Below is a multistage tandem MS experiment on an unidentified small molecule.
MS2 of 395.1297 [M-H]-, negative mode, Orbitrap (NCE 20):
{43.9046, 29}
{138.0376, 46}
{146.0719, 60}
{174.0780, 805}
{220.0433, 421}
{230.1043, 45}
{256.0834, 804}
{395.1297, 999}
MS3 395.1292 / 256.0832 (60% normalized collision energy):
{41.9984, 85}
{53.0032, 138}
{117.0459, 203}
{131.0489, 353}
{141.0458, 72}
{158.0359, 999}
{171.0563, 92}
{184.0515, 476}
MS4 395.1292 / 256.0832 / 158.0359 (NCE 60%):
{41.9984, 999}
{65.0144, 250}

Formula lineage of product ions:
C19H19N6O2S-, minus C7H9NS gives C12H10N5O2-
1. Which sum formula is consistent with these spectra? C19H20N6O2S
2. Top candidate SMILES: C(CC(=O)Nc1cccc(-c2nnnn2C)c1)C(=O)N1CCc2sccc2C1
